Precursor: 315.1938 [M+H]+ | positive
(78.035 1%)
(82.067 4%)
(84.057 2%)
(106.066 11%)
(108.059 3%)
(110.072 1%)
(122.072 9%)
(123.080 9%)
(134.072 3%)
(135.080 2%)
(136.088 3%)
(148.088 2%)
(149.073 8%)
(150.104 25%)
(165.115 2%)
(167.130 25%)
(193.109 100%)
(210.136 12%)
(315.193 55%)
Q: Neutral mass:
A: 314.1855
Q: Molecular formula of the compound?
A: C16H22N6O
Q: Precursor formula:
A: C16H23N6O+
Q: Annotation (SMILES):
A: CC(NC(=O)N1CCC(c2nncn2C)CC1)c1cccnc1
Q: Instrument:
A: Bruker timsTOF Pro 2
Q: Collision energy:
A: stepped 20/40/60 eV
Q: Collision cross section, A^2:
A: 169.4
